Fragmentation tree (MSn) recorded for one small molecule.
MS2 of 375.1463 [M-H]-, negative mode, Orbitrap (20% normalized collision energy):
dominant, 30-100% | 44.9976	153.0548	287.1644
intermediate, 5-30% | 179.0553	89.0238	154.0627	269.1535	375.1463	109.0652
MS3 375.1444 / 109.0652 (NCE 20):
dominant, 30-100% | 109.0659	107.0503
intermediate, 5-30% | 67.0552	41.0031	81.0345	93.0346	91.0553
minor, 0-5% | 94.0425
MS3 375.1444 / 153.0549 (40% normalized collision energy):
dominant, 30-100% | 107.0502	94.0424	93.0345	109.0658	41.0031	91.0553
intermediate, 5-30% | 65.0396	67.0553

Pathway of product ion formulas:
C20H23O7-, minus C13H14O6 gives C7H9O-
C20H23O7-, minus C12H14O4 gives C8H9O3-
Formula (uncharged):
C20H24O7
Into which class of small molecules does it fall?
Lipids and lipid-like molecules / Prenol lipids
Structure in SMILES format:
CC(=CC=CC1(C)OC(=O)C23CC=C(C(=O)O)CCC2(O)C1CC3)C(=O)O
Library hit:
Demethoxydeacetoxypseudolaric acid b
